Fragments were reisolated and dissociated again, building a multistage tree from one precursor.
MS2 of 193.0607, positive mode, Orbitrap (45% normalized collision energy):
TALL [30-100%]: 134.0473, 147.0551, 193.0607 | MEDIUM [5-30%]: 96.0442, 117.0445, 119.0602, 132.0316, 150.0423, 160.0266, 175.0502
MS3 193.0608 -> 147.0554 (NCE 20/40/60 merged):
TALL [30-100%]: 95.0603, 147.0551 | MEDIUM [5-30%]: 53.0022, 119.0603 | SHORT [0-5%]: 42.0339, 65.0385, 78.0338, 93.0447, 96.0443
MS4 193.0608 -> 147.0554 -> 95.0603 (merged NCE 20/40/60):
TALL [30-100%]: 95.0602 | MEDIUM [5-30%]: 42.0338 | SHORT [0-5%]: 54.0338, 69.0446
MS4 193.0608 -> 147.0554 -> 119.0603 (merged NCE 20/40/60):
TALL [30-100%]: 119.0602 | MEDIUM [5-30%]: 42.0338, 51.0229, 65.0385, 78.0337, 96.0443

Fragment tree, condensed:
C9H9N2O3+ -(CH2O2)-> C8H7N2O+ -(C3O)-> C5H7N2+
C9H9N2O3+ -(CH2O2)-> C8H7N2O+ -(CO)-> C7H7N2+
1. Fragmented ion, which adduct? [M+H]+
2. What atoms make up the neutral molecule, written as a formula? C9H8N2O3
3. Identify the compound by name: 7-METHOXYIMIDAZO[1,2-A]PYRIDINE-8-CARBOXYLIC ACID
4. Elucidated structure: COc1ccn2ccnc2c1C(=O)O
